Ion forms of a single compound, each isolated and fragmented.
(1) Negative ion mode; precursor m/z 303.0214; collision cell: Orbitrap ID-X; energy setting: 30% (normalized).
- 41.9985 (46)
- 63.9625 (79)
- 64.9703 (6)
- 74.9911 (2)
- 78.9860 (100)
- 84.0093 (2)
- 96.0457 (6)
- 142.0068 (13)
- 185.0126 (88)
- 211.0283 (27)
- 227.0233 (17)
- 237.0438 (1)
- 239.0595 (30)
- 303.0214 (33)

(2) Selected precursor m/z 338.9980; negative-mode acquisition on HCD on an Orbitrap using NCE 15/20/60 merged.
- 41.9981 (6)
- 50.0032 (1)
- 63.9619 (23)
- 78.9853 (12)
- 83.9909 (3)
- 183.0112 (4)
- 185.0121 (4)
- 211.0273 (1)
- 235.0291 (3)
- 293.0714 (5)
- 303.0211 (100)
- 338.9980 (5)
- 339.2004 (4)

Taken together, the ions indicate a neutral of 304.0287 from 303.0214 as [M-H]-; 304.0286 from 338.9980 as [M+Cl]-.
Determine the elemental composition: C11H13ClN2O4S. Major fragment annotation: from the [M+Cl]- precursor, 303.0211 C11H12ClN2O4S-, 78.9853 CH3O2S-, 63.9619 O2S-, 41.9981 CNO-. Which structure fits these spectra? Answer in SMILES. COc1ncc(C(=O)NC2CCS(=O)(=O)C2)cc1Cl.
